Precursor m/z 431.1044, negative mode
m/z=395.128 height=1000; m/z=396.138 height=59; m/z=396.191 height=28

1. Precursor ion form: [M+Cl]-
2. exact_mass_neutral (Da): 396.1364
3. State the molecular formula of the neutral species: C18H22ClFN4O3
4. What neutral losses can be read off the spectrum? Cl (a chlorine radical) to 396.138; ClH (hydrogen chloride) to 395.128
5. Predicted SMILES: COC(C)c1noc(CN2CCC(C(=O)Nc3ccc(F)c(Cl)c3)CC2)n1
6. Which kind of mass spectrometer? Bruker timsTOF Pro 2
7. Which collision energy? 20 eV
8. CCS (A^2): 283.2
